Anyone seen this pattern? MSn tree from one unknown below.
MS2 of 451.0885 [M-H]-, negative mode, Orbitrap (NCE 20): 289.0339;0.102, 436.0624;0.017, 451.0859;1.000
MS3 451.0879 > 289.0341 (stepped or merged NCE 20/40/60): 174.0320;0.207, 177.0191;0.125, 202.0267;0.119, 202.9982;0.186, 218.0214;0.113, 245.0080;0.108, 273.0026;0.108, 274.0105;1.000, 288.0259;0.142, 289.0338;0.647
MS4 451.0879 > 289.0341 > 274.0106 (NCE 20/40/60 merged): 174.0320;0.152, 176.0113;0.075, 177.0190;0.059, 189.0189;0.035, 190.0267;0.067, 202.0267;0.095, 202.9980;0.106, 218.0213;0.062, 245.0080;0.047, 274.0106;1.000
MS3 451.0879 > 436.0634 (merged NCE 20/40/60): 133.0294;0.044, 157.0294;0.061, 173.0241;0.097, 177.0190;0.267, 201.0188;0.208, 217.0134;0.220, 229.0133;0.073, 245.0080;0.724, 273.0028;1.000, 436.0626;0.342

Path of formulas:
C20H19O12- -(C6H10O5)-> C14H9O7- -(CH3)-> C13H6O7-
C20H19O12- -(CH3)-> C19H16O12-
1. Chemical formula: C20H20O12
2. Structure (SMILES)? COc1c(OC2OC(CO)C(O)C(O)C2O)cc(O)c2c(=O)c3c(O)ccc(O)c3oc12
